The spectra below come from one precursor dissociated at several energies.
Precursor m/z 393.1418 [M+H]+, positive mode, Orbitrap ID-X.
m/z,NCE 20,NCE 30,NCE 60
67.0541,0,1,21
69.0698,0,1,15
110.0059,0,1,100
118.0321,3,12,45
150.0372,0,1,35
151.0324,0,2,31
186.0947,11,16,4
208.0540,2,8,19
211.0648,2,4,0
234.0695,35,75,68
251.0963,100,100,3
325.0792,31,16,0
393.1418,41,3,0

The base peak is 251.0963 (C11H15N4OS+) when the collision energy is low and 110.0059 (C5H4NS+) when it is high.
Formula	C18H24N4O2S2
Smiles	O=C(CSC1CCCC1)NCCn1nc(-c2cccs2)n(C2CC2)c1=O
